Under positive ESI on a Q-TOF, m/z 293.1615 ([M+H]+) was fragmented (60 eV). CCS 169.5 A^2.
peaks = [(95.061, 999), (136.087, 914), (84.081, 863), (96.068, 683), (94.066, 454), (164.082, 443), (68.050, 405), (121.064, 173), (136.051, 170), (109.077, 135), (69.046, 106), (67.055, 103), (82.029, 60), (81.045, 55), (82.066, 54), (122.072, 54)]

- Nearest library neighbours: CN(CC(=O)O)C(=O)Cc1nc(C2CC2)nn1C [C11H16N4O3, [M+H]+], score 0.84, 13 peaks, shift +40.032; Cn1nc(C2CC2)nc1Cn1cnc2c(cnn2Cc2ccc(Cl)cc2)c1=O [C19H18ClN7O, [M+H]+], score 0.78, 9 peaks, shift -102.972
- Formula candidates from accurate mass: C14H20N4O3 (+2.3 ppm), C12H25N2O4P (-3.3 ppm), C13H25ClN2O3 (-3.9 ppm), C14H28O2S2 (+3.9 ppm), C9H20F4N4O2 (+6.8 ppm); 14 CHNOPSFCl formulas within 10 ppm
- Provide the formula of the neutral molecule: C14H20N4O3
- Product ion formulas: 136.087 C7H10N3+; 94.066 C6H8N+; 84.081 C5H10N+
- Annotated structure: n1c(C2CC2)nn(C)c1CC(=O)N1C(C)CCC1C(=O)O
